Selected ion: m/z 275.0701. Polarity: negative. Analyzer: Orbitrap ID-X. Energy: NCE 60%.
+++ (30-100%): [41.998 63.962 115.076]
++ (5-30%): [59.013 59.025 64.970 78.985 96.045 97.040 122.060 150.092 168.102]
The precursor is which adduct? [M-H]-
State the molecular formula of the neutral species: C10H16N2O5S
Can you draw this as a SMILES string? O=S1(=O)CC2NC(=O)NC2C1CCCCC(=O)O
Best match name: Biotin sulfone
